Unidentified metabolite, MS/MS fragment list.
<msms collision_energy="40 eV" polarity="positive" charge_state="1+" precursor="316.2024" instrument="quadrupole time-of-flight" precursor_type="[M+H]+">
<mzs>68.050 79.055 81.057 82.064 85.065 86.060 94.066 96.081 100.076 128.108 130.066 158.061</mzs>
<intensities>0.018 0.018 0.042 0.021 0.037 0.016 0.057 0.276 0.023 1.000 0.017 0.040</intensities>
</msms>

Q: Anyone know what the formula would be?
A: C18H25N3O2
Q: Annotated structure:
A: COC1CC(CN(C)Cc2cc3ccccc3[nH]c2=O)N(C)C1
Q: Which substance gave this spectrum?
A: 3-[({[(2S,4S)-4-methoxy-1-methylpyrrolidin-2-yl]methyl}(methyl)amino)methyl]-1,2-dihydroquinolin-2-one
